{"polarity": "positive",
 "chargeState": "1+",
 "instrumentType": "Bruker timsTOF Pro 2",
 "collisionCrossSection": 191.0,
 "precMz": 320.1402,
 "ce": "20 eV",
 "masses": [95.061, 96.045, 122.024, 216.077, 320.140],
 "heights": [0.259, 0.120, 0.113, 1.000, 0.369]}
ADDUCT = [M+H]+
FORMULA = C19H17N3O2
SMILES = CC(Oc1ccc(C(=O)Nc2ccncc2)cn1)c1ccccc1
